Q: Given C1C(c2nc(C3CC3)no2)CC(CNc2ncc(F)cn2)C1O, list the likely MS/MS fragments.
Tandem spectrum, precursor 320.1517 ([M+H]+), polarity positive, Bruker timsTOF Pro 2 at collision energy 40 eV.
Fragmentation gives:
strong (>30%): 79.0553 107.0499 126.0470
medium (5-30%): 77.0395 97.0206 114.0472 124.0316 190.0784 192.0941 218.0727
weak (<5%): 83.0614 99.0362 152.0632 163.0679
Ion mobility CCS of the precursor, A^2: 180.6
